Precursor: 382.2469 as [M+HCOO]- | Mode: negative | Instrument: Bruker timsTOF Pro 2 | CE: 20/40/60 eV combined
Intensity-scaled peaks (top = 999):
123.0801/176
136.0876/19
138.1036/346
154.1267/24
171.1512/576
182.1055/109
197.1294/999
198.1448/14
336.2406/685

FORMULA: C17H31N5O2
SMILES: CCCc1cc(NC(=O)NC(C)(C)C(=O)NCC(C)(C)C)n(C)n1
